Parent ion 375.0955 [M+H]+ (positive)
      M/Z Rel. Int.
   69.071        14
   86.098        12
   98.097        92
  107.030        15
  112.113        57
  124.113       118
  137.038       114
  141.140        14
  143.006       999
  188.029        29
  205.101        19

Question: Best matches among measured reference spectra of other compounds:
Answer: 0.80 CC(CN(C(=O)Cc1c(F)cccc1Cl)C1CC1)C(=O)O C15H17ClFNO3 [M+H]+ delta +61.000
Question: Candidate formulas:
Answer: C16H20ClFN2O3S (+4.0 ppm), C10H18F3N6O2PS (-5.2 ppm), C12H21F6O2PS (-5.8 ppm), C13H22Cl2F2N4S (-7.5 ppm), C22H10N6O (-9.0 ppm); 157 CHNOPSFCl formulas within 10 ppm
Question: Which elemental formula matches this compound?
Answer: C16H20ClFN2O3S
Question: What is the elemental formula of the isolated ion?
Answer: C16H21ClFN2O3S+
Question: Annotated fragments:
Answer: 143.006 C7H5ClF+
Question: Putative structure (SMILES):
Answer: O=C(Cc1c(F)cccc1Cl)N1CC(S(=O)(=O)NC2CCCC2)C1
Question: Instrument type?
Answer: Bruker timsTOF Pro 2
Question: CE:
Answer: 40 eV
Question: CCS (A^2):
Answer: 185.2
